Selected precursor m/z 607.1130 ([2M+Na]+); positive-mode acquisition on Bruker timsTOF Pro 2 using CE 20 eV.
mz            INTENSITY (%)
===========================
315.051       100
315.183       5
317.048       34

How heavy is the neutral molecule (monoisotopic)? 292.0615. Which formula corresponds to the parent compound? C14H13ClN2O3.
